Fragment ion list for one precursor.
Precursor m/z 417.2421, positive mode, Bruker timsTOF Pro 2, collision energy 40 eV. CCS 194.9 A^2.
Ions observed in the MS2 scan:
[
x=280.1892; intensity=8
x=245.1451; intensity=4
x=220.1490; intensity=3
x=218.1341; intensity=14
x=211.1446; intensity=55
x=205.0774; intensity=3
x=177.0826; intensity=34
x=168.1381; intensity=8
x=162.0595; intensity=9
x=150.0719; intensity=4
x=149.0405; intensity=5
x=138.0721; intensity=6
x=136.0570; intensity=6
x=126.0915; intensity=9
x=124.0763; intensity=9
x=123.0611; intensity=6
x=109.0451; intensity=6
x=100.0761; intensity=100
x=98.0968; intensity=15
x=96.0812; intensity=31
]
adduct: [M+H]+
neutral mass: 416.2336
precursor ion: C21H30FN6O2+
fragments: 211.1446 C11H19N2O2+; 100.0761 C5H10NO+; 96.0812 C6H10N+
diagnostic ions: 109.0451 = fluorobenzyl; 100.0761 = methylene-morpholinium
formula: C21H29FN6O2
rdbe: 10
groups: amide, tertiary amine, benzene ring, piperidine, morpholine, aryl fluoride
smiles: Cc1nnnn1C(Cc1ccc(F)cc1)C(=O)N1CCC(CN2CCOCC2)CC1
